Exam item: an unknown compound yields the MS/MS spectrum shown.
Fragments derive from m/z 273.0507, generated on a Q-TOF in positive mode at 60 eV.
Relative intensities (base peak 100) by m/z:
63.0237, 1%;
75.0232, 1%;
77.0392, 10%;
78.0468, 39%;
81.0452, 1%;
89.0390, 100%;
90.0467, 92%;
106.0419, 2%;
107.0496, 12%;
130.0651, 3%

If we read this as [M+H]+, the neutral should be 273.0507 - 1.0073 = 272.0434 Da.
39 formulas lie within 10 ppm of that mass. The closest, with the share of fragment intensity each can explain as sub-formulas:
C13H8N2O5 +0.4 ppm, 100%
C11H10F2N2O2S +1.2 ppm, 100%
C10H9FN2O6 -3.8 ppm, 100%
C14H9FN2OS +5.4 ppm, 100%
C11H7F3N2O3 +9.4 ppm, 100%
Coverage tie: C11H10F2N2O2S and C13H8N2O5. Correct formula C11H10F2N2O2S, mass error +1.2 ppm, RDBE 7.
Fragment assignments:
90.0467 C7H6+, loss of C4H5F2N2O2S
89.0390 C7H5+, loss of C4H6F2N2O2S
78.0468 C6H6+, loss of C5H5F2N2O2S
Observed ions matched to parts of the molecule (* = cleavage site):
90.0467 *Cc1ccc(*)cc1
89.0390 *Cc1ccc(*)cc1
78.0468 *c1ccc(*)cc1
Annotation: O=S(=O)(c1ccc(Cn2cccn2)cc1)C(F)F, C11H10F2N2O2S
